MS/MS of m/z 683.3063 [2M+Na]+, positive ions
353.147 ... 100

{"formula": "C18H22N2O4", "instrument": "Bruker timsTOF Pro 2", "collision_energy": "20 eV", "ccs": "248.0"}
